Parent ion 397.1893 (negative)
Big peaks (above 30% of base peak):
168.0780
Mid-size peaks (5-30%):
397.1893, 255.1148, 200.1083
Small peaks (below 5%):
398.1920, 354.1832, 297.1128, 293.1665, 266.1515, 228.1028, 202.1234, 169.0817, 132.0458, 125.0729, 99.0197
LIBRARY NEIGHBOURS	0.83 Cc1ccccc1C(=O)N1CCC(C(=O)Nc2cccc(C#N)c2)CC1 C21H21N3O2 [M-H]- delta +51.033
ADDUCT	[M-H]-
FORMULA	C21H26N4O4
PRECURSOR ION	C21H25N4O4-
FRAGMENTS	255.1148 C15H15N2O2-; 200.1083 C13H14NO-; 168.0780 C7H10N3O2-
SMILES	CC(C)CC(C(=O)N1CCCC2(C1)NC(=O)NC2=O)N1Cc2ccccc2C1=O
INSTRUMENT	Bruker timsTOF Pro 2
COLLISION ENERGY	40 eV
CCS	200.5
